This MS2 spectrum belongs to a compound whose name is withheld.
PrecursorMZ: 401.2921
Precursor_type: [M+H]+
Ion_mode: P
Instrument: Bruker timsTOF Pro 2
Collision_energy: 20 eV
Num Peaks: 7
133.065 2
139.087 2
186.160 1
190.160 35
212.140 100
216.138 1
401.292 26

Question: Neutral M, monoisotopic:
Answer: 400.2838
Question: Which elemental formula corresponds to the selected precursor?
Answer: C23H37N4O2+
Question: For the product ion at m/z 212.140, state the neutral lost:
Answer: C13H19N
Question: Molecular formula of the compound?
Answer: C23H36N4O2
Question: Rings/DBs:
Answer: 8
Question: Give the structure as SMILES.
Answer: C1CC(NC(=O)N2CCCCC2c2cccc(C)c2C)CCN1CC(=O)N(C)C
Question: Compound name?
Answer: N-{1-[(dimethylcarbamoyl)methyl]piperidin-4-yl}-2-(2,3-dimethylphenyl)piperidine-1-carboxamide
